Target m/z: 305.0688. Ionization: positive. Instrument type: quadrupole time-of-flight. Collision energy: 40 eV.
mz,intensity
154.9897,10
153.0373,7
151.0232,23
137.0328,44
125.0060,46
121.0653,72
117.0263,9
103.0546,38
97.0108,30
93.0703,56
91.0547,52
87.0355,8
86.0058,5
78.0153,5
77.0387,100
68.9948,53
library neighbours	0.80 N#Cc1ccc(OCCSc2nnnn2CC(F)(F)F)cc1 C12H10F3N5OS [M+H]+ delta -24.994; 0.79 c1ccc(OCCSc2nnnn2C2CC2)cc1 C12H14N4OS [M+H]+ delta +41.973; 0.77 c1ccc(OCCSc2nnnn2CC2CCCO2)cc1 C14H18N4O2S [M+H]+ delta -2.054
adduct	[M+H]+
formula	C11H11F3N4OS
fragments	121.0653 C8H9O+, 93.0703 C7H9+, 77.0387 C6H5+
groups	thioether; benzene ring; trifluoromethyl
name	5-[(2-phenoxyethyl)sulfanyl]-1-(2,2,2-trifluoroethyl)-1H-1,2,3,4-tetrazole
smiles	FC(F)(F)Cn1nnnc1SCCOc1ccccc1
